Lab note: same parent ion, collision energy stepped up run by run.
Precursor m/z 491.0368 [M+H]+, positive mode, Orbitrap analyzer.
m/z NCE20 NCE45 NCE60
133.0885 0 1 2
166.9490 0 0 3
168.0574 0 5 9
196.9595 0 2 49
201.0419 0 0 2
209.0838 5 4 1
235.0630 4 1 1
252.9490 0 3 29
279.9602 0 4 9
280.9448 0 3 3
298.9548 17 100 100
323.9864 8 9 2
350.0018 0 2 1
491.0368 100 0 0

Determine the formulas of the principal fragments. 252.9490 C10H6BrO3+; 196.9595 C8H6BrO+
Assigned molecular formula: C22H20BrClN2O4
SMILES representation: COc1cc(Br)cc2cc(C(=O)N3CCN(c4ccc(C)c(Cl)c4)CC3)c(=O)oc12
